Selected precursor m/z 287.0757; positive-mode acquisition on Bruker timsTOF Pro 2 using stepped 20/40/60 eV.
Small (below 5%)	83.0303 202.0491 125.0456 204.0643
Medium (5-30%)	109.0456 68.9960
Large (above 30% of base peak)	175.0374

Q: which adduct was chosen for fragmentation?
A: [M+H]+
Q: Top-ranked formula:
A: C11H9F3N4O2
Q: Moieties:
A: amide, benzene ring, trifluoromethyl
Q: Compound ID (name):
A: N-{[4-(trifluoromethoxy)phenyl]methyl}-1H-1,2,3-triazole-4-carboxamide
Q: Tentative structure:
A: O=C(NCc1ccc(OC(F)(F)F)cc1)c1cn[nH]n1
